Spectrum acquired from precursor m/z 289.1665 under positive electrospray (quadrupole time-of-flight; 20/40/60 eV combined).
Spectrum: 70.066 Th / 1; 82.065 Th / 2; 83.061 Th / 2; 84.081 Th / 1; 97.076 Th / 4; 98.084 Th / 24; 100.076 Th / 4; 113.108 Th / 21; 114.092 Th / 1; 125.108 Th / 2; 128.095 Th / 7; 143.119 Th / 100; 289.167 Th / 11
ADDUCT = [M+H]+
FORMULA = C15H20N4O2
FRAGMENTS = 143.119 C7H15N2O+; 113.108 C6H13N2+; 98.084 C5H10N2+
SMILES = OCCC1CN(Cc2nc(-c3ccccc3)no2)CCN1
NAME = 2-{4-[(3-phenyl-1,2,4-oxadiazol-5-yl)methyl]piperazin-2-yl}ethan-1-ol
